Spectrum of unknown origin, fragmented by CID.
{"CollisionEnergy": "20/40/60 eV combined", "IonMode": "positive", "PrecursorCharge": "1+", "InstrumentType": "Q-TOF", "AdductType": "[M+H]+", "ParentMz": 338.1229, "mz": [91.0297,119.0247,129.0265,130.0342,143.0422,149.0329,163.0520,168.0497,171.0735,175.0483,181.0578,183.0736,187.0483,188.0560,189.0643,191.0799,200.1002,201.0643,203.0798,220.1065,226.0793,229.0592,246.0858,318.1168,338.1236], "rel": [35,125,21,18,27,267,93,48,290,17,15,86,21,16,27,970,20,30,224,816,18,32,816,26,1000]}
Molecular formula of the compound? C15H14F3N5O. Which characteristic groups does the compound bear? amide, nitrile, piperidine, imidazole, trifluoromethyl. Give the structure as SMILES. N#Cc1c[nH]c(C(=O)N2CCCC(c3ncc(C(F)(F)F)[nH]3)C2)c1. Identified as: 5-{3-[5-(trifluoromethyl)-1H-imidazol-2-yl]piperidine-1-carbonyl}-1H-pyrrole-3-carbonitrile.
